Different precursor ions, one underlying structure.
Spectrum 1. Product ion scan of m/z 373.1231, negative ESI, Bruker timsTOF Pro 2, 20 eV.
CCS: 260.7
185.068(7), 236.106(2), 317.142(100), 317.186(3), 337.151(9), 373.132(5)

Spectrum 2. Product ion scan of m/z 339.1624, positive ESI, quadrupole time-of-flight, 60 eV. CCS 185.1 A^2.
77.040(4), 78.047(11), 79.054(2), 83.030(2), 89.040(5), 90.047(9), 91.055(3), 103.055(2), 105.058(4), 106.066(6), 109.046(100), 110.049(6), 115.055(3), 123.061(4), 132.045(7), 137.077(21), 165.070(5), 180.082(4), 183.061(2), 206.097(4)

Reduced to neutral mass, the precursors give 338.1537 from 373.1231 as [M+Cl]-; 338.1551 from 339.1624 as [M+H]+.
Anyone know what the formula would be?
C19H19FN4O
Determine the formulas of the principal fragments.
from the [M+Cl]- precursor, 337.151 C19H18FN4O-; 317.142 C19H17N4O-
Top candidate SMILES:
CC(C)(C(=O)Nc1cccc(Cn2cncn2)c1)c1ccccc1F
